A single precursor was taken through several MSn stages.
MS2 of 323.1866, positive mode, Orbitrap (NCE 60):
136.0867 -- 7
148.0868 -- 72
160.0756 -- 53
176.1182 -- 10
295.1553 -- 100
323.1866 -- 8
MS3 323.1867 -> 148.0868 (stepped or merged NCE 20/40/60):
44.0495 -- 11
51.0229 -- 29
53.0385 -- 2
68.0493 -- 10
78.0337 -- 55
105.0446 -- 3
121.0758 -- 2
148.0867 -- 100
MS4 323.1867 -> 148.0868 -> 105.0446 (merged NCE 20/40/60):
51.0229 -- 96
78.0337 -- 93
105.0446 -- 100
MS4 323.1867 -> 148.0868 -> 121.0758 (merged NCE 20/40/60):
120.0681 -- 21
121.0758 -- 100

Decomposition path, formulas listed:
C19H23N4O+ -(C11H13NO)-> C8H10N3+ -(C2H5N)-> C6H5N2+
C19H23N4O+ -(C11H13NO)-> C8H10N3+ -(CHN)-> C7H9N2+
Q: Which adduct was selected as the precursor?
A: [M+H]+
Q: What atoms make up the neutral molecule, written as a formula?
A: C19H22N4O
Q: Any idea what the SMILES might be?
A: O=c1cccc2n1CC1CC2CN(c2cc(C3CCC3)ncn2)C1
